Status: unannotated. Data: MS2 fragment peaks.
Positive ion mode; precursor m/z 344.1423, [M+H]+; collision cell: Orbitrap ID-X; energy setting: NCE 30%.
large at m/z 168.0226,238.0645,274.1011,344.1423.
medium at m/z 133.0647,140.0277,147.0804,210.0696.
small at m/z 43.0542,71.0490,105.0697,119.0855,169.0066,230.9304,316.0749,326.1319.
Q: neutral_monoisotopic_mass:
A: 343.1354
Q: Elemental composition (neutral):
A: C18H21N3O2S
Q: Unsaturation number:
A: 10
Q: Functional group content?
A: amide; ketone; thioether; benzene ring
Q: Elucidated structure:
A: Cc1ccc(C(=O)CSc2ccc(NC(=O)C(C)C)nn2)c(C)c1
